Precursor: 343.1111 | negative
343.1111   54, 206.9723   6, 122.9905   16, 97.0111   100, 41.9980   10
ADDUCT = [M-H]-
CANDIDATE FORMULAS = C13H27Cl2N2O2P (-1.0 ppm), C18H20N2O3S (-3.2 ppm), C12H19F3N2O6 (-3.3 ppm), C10H18F6N2O4 (+3.8 ppm), C14H16N8OS (+4.6 ppm); 39 CHNOPSFCl formulas within 5 ppm
FORMULA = C18H20N2O3S
FRAGMENTS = 122.9905 C6H3OS-, 97.0111 C5H5S-, 41.9980 CNO-
SMILES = c1(OC)ccc(N2CC(CNC(=O)Cc3cccs3)CC2=O)cc1
INSTRUMENT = Orbitrap ID-X
COLLISION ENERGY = NCE 20%
